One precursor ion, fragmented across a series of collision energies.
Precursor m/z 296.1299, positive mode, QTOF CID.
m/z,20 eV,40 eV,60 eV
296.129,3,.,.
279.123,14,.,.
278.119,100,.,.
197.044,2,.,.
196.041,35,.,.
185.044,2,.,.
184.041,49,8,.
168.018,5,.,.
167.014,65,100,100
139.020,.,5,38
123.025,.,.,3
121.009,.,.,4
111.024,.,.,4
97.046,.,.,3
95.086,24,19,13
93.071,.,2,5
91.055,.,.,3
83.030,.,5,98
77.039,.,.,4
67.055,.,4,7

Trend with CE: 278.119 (C15H17FNO3+) dominant early, 167.014 (C8H4FO3+) dominant late.
Question: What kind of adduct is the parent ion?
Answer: [M+H]+
Question: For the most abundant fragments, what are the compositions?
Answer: 278.119 C15H17FNO3+, 196.041 C9H7FNO3+, 184.041 C8H7FNO3+, 167.014 C8H4FO3+, 139.020 C7H4FO2+, 95.086 C7H11+
Question: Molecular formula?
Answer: C15H18FNO4
Question: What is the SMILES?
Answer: O=C(O)c1ccc(C(=O)NCC2CCCCC2O)c(F)c1
